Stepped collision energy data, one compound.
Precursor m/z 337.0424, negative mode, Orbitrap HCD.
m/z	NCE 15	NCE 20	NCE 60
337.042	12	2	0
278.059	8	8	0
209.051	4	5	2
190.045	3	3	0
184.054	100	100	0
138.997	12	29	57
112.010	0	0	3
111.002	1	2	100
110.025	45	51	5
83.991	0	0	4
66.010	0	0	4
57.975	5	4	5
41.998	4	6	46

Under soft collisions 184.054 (C7H10N3OS-) leads; under hard collisions 111.002 (C4H3N2S-) leads.
Question: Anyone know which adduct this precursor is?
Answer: [M-H]-
Question: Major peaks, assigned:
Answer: 184.054 C7H10N3OS-, 138.997 C5H3N2OS-, 111.002 C4H3N2S-, 110.025 C5H4NO2-, 41.998 CNO-
Question: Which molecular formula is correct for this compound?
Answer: C13H14N4O3S2
Question: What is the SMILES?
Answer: Cc1nc(NC(=S)NC(=O)c2ccco2)sc1C(=O)N(C)C
Question: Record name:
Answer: 2-{[(2-furoylamino)carbothioyl]amino}-N,N,4-trimethyl-1,3-thiazole-5-carboxamide
